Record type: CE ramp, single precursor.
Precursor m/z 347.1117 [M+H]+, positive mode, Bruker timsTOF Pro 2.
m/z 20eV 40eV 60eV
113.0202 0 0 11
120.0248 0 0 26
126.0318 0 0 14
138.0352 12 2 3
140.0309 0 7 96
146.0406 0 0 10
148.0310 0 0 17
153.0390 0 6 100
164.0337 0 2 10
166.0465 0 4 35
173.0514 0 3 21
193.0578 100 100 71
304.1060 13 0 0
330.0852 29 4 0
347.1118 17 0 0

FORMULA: C17H13F3N4O
SMILES: c1ccc(F)c(-n2ccc(CNc3ccc(C(N)=O)c(F)c3)n2)c1F
